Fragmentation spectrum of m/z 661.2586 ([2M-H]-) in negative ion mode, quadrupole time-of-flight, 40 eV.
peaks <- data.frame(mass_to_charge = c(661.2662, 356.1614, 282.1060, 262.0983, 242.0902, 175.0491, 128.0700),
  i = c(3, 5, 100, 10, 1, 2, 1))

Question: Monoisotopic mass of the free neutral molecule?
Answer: 331.1332
Question: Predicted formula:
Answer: C17H18FN3O3
Question: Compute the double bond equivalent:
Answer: 10
Question: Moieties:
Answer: amide; benzene ring; pyrrolidine; aryl fluoride
Question: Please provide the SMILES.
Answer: CNC(=O)C1CCCN1C(=O)Cc1coc(-c2ccc(F)cc2)n1
